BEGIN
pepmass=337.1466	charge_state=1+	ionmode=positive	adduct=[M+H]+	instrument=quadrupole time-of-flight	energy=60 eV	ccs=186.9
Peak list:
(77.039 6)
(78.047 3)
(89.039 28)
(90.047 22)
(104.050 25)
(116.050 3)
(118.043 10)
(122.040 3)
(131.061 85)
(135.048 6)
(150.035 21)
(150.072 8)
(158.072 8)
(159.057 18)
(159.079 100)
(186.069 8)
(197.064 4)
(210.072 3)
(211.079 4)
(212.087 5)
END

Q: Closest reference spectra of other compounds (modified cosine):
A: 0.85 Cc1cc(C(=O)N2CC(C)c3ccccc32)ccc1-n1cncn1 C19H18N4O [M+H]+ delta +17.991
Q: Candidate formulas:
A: C19H17FN4O (+2.0 ppm), C15H23ClF2N2O2 (-6.8 ppm), C8H19F3N6O5 (+7.2 ppm), C13H22ClFN4O3 (+8.6 ppm), C13H21F5O4 (+9.9 ppm); 58 CHNOPSFCl formulas within 10 ppm
Q: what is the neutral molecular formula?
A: C19H17FN4O
Q: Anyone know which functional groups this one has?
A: amide, benzene ring, aryl fluoride
Q: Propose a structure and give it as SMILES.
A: n1cnn(-c2ccc(C(=O)N3CCCc4ccc(F)cc43)cc2C)c1
